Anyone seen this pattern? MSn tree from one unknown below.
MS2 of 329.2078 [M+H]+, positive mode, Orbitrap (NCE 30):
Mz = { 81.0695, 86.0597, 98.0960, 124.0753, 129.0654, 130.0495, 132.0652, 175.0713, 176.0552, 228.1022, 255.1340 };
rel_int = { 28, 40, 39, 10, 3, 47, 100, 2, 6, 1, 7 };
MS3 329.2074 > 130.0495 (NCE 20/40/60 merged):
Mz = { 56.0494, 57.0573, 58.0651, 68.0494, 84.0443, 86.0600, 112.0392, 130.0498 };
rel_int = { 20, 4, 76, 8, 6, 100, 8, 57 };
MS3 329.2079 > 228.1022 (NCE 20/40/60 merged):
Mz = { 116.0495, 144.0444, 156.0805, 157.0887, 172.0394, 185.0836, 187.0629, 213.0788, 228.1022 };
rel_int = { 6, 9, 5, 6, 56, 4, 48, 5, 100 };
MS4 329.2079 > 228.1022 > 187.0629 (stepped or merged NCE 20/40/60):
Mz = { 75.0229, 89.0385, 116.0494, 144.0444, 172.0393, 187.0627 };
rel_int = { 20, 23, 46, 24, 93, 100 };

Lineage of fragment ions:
C16H29N2O5+ -(C11H21NO2)-> C5H8NO3+
{"formula": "C16H28N2O5", "smiles": "CCCCOC1CC(NC(=O)N2CCOC(C(=O)O)C2)C1(C)C"}
